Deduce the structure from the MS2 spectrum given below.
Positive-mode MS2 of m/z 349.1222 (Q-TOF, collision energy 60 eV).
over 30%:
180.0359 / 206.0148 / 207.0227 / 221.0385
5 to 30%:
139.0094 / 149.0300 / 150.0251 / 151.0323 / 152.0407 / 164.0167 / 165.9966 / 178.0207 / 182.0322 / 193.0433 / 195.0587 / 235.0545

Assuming [M+H]+, subtracting the adduct gives 349.1222 - 1.0073 = 348.1149 Da for the neutral.
Searched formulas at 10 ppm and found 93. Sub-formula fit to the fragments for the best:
C17H20N2O4S +1.6 ppm, 100%
C16H22ClFO5 +2.7 ppm, 87%
C13H19F2N4O3P -3.9 ppm, 95%
Chosen: C17H20N2O4S. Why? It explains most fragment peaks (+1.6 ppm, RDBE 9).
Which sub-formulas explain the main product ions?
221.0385 C10H9N2O2S+, loss of C7H12O2
206.0148 C9H6N2O2S+, loss of C8H15O2
193.0433 C9H9N2OS+, loss of C8H12O3
180.0359 C8H8N2OS+, loss of C9H13O3
149.0300 C8H7NS+, loss of C9H14NO4
Likely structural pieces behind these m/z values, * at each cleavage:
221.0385 *C(=O)Nc1cc2sc(C)nc2cc1OC
193.0433 *Nc1cc2sc(C)nc2cc1OC
149.0300 *c1cc2nc(C)sc2cc1*
Verdict: COc1cc2nc(C)sc2cc1NC(=O)CC1(C(=O)O)CCCC1 (formula C17H20N2O4S).
